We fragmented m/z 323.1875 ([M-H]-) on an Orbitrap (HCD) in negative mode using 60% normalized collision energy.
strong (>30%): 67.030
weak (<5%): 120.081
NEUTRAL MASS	324.1950
FORMULA	C19H24N4O
PRECURSOR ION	C19H23N4O-
SMILES	Cc1ccc(NC(=O)N2C3CCC2CC(n2cccn2)C3)cc1C
